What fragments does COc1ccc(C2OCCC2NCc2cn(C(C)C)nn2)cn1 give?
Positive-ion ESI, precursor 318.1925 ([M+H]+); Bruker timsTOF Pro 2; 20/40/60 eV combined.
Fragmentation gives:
m/z,Relative intensity [%]
318.193,100
122.061,79
300.182,79
178.087,74
288.182,64
150.055,57
80.050,41
96.081,36
